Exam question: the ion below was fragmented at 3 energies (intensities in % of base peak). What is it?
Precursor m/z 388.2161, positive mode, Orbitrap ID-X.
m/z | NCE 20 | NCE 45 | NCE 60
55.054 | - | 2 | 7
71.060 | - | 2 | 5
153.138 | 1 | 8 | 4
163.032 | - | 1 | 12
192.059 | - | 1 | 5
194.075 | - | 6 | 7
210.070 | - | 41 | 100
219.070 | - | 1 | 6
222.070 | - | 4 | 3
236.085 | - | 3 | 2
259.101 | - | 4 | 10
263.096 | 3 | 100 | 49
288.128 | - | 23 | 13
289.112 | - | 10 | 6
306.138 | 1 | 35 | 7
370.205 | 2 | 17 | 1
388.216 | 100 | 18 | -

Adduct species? [M+H]+
Neutral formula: C20H29N5OS
Compound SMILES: Cc1scc2nc(C(=O)N3CCN(C4CCCCC4)CC3)nc(N(C)C)c12
Compound: 2-(4-CYCLOHEXYLPIPERAZINE-1-CARBONYL)-N,N,5-TRIMETHYLTHIENO[3,4-D]PYRIMIDIN-4-AMINE
